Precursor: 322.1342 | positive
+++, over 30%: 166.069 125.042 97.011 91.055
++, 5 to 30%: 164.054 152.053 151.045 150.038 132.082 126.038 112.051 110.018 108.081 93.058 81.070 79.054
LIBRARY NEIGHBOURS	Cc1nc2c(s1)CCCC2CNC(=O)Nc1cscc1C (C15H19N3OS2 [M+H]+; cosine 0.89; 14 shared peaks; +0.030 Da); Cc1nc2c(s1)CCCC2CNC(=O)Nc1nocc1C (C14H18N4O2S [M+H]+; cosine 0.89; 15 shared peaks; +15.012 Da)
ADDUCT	[M+H]+
NEUTRAL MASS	321.1259
FORMULA	C14H19N5O2S
SMILES	Cc1nc2c(s1)CCCC2CNC(=O)Cn1ncn(C)c1=O
INSTRUMENT	Bruker timsTOF Pro 2
COLLISION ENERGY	60 eV
CCS	169.9
